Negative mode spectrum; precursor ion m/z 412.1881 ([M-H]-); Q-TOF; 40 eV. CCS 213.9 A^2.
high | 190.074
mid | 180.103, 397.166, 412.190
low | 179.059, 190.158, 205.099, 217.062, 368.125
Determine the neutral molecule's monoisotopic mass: 413.1951
Ion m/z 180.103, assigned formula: C10H14NO2-
Give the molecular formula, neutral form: C22H27N3O5
Sum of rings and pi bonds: 11
Structure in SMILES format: CCCc1c(C(=O)Nc2ccc(OC)c(N3CCCC3=O)c2)[nH]c(C)c1C(=O)OC
